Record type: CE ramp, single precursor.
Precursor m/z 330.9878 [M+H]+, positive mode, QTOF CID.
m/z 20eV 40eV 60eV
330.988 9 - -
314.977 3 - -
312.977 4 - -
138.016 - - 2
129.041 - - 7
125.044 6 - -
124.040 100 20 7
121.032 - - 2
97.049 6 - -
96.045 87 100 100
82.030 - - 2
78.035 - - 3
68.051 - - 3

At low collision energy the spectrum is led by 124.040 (C6H6NO2+); at high energy, 96.045 (C5H6NO+) takes over.
Anyone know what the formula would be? C12H9BrF2N2O2. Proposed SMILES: Cc1cc(CC(=O)Nc2c(F)cc(Br)cc2F)no1.
